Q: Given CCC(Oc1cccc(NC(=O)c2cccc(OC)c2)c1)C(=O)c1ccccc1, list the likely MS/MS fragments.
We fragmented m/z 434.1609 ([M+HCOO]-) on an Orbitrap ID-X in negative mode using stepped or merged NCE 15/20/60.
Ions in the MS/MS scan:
strong (>30%): 388.1551 [C24H22NO4-] 134.0241 [C7H4NO2-]
medium (5-30%): 240.0658 [C14H10NO3-] 197.0599 [C13H9O2-]
weak (<5%): 241.0736 226.0501 [C13H8NO3-] 44.9977
